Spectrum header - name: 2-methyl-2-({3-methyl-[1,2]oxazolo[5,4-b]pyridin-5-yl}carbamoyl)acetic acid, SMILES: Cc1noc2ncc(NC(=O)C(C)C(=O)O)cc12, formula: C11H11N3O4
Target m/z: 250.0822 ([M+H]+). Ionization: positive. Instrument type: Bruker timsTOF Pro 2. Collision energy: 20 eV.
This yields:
peak(147.056, 10.8) peak(148.041, 9.9) peak(150.067, 14.3) peak(161.072, 35.5) peak(176.046, 100.0) peak(189.066, 19.9) peak(206.093, 93.1) peak(250.083, 17.5)
CCS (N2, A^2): 157.2
